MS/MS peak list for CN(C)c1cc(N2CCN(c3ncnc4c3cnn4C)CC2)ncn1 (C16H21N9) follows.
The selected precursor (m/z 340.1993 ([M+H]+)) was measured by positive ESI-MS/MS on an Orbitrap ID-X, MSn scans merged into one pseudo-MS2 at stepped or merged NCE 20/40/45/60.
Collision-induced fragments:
```
340.199 = 100 <C16H22N9+>
176.093 = 53 <C8H10N5+>
165.113 = 52 <C8H13N4+>
202.109 = 45 <C10H12N5+>
191.129 = 21 <C10H15N4+>
95.060 = 14
133.051 = 12 <C6H5N4+>
44.049 = 7 <C2H6N+>
```
